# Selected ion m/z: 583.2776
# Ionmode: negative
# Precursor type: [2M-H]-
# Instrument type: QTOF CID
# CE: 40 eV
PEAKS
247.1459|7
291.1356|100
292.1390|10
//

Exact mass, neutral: 292.1423. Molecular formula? C15H20N2O4. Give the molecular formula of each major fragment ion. 291.1356 C15H19N2O4-; 247.1459 C14H19N2O2-. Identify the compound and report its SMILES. CC(C)Oc1cncc(C(=O)N2CCC(C(=O)O)CC2)c1.
